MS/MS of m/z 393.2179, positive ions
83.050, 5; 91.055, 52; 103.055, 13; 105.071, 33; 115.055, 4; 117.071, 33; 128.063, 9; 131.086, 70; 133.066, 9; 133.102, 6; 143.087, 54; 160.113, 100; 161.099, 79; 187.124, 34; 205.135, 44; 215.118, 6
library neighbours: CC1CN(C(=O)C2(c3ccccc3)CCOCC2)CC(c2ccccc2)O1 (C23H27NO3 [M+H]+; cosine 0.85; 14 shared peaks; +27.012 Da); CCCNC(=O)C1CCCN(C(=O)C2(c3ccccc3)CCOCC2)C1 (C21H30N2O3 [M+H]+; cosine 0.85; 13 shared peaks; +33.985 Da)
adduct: [M+H]+
neutral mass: 392.2100
candidate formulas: C21H29FN2O4 (-1.3 ppm), C24H28N2O3 (+1.6 ppm), C13H31ClF2N6O3 (-2.0 ppm), C19H34FO5P (-5.5 ppm), C16H29FN4O6 (+9.0 ppm); 64 CHNOPSFCl formulas within 10 ppm
formula: C24H28N2O3
smiles: N1(c2ccc(C)cc2)CCCC(NC(=O)C2(c3ccccc3)CCOCC2)C1=O
instrument: Bruker timsTOF Pro 2
collision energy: 40 eV
ccs: 199.2
